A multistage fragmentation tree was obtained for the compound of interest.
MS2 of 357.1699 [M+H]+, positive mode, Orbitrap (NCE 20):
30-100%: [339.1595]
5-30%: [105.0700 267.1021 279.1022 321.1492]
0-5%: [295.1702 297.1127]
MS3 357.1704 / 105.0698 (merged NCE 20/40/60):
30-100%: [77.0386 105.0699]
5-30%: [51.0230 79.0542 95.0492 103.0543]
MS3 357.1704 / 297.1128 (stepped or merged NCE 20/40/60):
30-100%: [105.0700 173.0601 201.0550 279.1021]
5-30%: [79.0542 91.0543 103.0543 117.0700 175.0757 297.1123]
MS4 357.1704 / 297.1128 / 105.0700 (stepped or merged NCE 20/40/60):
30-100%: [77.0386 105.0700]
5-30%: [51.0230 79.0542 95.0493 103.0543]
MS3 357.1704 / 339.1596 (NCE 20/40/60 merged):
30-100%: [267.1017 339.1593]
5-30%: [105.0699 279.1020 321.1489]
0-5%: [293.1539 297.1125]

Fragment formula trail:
C21H25O5+, minus C13H16O5 gives C8H9+
C21H25O5+, minus C3H8O gives C18H17O4+, minus C10H8O4 gives C8H9+
C21H25O5+, minus H2O gives C21H23O4+
Q: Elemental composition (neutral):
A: C21H24O5
Q: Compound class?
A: Stilbenes
Q: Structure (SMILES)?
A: OC(=O)c1c(CCc2ccccc2)cc(OC)c2c1OC(C(C)(C)O)C2
